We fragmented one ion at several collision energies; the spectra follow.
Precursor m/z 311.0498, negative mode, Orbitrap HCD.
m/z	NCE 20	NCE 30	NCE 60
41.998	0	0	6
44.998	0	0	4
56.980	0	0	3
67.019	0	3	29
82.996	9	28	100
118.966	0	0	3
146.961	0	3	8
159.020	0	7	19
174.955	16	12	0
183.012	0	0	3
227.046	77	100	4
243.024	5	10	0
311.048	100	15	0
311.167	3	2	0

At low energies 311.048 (C16H11N2O3S-) dominates the spectrum; 82.996 (C4H3S-) does so at high energies.
ADDUCT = [M-H]-
FRAGMENTS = 227.046 C12H7N2O3-, 159.020 C8H3N2O2-, 82.996 C4H3S-, 67.019 C4H3O-
FORMULA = C16H12N2O3S
SMILES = O=C(Nc1ccc(NC(=O)c2cccs2)cc1)c1ccco1
